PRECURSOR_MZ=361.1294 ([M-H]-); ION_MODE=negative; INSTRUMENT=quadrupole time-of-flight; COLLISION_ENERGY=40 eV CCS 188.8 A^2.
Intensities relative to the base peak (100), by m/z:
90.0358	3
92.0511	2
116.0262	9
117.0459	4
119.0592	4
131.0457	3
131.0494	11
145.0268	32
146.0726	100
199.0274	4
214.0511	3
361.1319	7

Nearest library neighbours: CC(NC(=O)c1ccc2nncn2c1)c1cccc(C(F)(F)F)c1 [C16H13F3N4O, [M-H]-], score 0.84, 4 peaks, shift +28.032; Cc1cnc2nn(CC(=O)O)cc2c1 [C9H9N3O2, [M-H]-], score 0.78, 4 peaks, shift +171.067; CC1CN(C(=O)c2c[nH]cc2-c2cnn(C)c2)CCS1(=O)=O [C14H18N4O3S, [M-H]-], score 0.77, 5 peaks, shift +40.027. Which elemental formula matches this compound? C18H17F3N4O. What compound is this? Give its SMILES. Cc1cc(C(=O)NC(C)c2cccc(C(F)(F)F)c2)c2cnn(C)c2n1.
